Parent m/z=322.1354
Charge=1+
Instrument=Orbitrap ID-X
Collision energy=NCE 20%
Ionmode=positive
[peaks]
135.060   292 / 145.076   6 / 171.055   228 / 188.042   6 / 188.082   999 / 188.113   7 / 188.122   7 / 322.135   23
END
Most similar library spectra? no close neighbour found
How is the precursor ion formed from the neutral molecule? [M+H]+
Mass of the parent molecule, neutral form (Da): 321.1277
Which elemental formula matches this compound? C19H16FN3O
Peak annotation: 188.082 C10H10N3O+, 171.055 C10H7N2O+, 135.060 C9H8F+
DBE: 13
Please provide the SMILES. c1c(F)ccc2c1C(NC(=O)c1cn[nH]c1-c1ccccc1)CC2
